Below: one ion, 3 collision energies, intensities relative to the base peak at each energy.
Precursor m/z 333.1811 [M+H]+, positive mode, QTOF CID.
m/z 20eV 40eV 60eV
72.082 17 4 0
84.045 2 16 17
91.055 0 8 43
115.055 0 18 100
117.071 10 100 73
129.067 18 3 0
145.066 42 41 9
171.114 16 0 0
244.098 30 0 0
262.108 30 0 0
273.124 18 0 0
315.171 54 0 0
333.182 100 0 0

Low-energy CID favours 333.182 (C18H25N2O4+), whereas high-energy CID favours 115.055 (C9H7+).
Formula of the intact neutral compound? C18H24N2O4. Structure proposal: CC(C)N1CC(C(=O)NCC(Cc2ccccc2)C(=O)O)CC1=O. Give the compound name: 2-benzyl-3-{[5-oxo-1-(propan-2-yl)pyrrolidin-3-yl]formamido}propanoic acid.
